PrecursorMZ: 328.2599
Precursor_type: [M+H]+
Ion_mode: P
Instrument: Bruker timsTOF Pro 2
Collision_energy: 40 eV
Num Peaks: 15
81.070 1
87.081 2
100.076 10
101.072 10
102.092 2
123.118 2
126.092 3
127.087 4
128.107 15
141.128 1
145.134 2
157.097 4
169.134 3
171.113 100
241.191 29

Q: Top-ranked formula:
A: C17H33N3O3
Q: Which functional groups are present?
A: tertiary amine, urea, morpholine
Q: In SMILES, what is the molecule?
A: CC(C)(C)C1CC(NC(=O)NCCCN2CCOCC2)CCO1
